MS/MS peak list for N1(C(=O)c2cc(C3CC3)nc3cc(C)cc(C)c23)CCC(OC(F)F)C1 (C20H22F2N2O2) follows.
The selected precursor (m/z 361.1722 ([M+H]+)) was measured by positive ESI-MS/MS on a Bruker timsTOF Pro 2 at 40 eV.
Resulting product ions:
(181.090, 0.023)  (196.113, 0.084)  (197.121, 0.869)  (208.112, 0.047)  (223.123, 0.035)  (224.109, 0.394)  (226.123, 0.043)  (237.103, 0.066)  (238.111, 0.081)  (252.126, 0.069)  (253.134, 0.118)  (277.170, 0.030)  (279.150, 0.029)  (293.166, 0.633)  (361.173, 1.000)
